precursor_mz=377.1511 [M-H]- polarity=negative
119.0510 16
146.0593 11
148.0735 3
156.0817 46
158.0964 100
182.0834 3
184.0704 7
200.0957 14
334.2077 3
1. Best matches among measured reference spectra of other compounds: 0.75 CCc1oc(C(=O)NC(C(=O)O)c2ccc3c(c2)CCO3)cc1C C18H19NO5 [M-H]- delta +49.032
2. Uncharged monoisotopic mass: 378.1580
3. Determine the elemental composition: C22H22N2O4
4. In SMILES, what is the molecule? c12cc(C(NC(=O)Cc3c[nH]c4c(CC)cccc34)C(=O)O)ccc1OCC2
5. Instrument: Bruker timsTOF Pro 2
6. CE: 40 eV
7. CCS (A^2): 207.8
